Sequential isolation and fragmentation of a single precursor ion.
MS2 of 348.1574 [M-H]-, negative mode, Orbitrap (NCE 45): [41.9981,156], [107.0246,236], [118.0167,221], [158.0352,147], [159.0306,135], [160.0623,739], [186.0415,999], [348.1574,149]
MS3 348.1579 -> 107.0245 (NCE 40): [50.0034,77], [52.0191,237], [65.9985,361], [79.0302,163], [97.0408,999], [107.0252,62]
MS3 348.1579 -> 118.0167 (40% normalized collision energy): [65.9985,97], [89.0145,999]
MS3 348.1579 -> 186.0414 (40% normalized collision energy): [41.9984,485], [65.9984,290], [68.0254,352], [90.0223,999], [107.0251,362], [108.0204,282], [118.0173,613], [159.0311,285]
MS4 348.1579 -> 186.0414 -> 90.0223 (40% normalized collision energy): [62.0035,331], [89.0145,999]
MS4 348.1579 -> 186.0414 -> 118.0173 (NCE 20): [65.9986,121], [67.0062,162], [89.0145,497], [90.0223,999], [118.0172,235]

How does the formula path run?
C18H18N7O- -(C10H14N2)-> C8H4N5O- -(C3H2N3O)-> C5H2N2-
C18H18N7O- -(C10H14N2)-> C8H4N5O- -(C2H2N3)-> C6H2N2O-
Formula: C18H19N7O
Smiles: O=C(Nc1ccc(-n2nccn2)nc1)N1CCC(c2cccnc2)CC1
